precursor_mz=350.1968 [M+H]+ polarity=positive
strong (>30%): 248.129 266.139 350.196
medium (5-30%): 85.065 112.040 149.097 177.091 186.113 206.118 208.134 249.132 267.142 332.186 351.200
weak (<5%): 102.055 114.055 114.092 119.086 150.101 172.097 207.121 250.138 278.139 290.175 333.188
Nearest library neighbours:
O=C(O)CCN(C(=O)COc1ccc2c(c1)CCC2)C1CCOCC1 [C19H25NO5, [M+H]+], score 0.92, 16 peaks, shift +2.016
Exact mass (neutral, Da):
349.1889
Which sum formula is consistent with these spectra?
C19H27NO5
Q: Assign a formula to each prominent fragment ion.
332.186 C19H26NO4+, 266.139 C14H20NO4+, 248.129 C14H18NO3+, 206.118 C12H16NO2+, 186.113 C9H16NO3+, 177.091 C11H13O2+, 149.097 C10H13O+, 85.065 C5H9O+
In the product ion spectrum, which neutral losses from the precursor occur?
H2O (water) to 332.186
What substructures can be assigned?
carboxylic acid, amide, benzene ring
Putative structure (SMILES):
Cc1cc(C)c(OCC(=O)N(CCC(=O)O)C2CCOCC2)c(C)c1
MS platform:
Bruker timsTOF Pro 2
Energy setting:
20 eV
Collision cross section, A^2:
187.4
